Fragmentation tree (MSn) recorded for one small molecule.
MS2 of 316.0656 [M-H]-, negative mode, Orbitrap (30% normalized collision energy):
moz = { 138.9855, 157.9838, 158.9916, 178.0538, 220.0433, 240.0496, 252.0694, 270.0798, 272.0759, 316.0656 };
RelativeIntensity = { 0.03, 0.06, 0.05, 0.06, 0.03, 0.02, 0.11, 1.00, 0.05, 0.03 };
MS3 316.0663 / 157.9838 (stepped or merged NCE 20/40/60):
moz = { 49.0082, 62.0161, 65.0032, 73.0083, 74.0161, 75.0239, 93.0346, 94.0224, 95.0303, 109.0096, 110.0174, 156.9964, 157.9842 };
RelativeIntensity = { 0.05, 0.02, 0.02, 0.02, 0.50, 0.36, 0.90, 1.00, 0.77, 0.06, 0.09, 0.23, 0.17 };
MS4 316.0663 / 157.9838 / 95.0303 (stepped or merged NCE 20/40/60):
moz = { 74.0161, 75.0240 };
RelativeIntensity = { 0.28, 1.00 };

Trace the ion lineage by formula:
C13H15FNO5S-, minus C7H12NO3 gives C6H3FO2S-
{"formula": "C13H16FNO5S", "smiles": "COC1CCN(S(=O)(=O)c2ccc(C(=O)O)cc2F)CC1"}
